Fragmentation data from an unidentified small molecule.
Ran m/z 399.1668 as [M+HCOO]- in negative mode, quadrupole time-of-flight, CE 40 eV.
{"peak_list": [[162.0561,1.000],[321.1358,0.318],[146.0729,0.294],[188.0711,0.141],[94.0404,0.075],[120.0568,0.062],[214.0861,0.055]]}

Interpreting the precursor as [M+HCOO]- gives M = 399.1668 - 44.9982, i.e. 354.1686 Da.
Accurate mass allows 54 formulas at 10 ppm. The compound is C19H22N4O3 (-1.7 ppm, 11 rings plus double bonds).
Subformula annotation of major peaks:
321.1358 C18H17N4O2-, loss of C2H6O3
188.0711 C11H10NO2-, loss of C9H13N3O3
162.0561 C9H8NO2-, loss of C11H15N3O3
146.0729 C8H8N3-, loss of C12H15NO5
94.0404 C4H4N3-, loss of C16H19NO5
Best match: c1c(C(=O)NCC2CC(OC)CN2c2ccncn2)ccc2c1COC2 [C19H22N4O3]
